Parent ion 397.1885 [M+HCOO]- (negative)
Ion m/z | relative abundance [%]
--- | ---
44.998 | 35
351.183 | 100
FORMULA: C20H24N4O2
FRAGMENTS: 351.183 C20H23N4O2-
NEUTRAL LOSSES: CH2O2 (formic acid from the adduct) to 351.183
SMILES: O=C(Nc1cc2n(n1)CCC2)c1cccc(NC(=O)C2CCCCC2)c1
INSTRUMENT: Orbitrap ID-X
COLLISION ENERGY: NCE 15
